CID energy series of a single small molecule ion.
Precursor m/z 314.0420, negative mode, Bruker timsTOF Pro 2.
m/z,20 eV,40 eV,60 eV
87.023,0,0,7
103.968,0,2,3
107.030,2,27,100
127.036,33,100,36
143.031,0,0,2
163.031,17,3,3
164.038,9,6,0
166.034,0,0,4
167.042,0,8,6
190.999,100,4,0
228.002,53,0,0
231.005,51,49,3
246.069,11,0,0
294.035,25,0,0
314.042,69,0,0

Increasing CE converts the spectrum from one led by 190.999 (C7H5F2O2S-) to one led by 107.030 (C7H4F-).
ADDUCT: [M-H]-
FORMULA: C12H11F2N3O3S
SMILES: Cc1cc(F)c(S(=O)(=O)Nc2nnc(C3CC3)o2)cc1F
NAME: N-(5-cyclopropyl-1,3,4-oxadiazol-2-yl)-2,5-difluoro-4-methylbenzene-1-sulfonamide
